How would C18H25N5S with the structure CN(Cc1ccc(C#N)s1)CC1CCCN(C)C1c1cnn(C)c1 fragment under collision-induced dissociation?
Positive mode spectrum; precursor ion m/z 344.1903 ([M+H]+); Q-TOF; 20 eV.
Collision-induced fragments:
strong (>30%): 165.049 [C8H9N2S+]
medium (5-30%): 122.006 [C6H4NS+] 192.151 [C11H18N3+]
weak (<5%): 344.191 [C18H26N5S+]
Collision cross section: 184.7
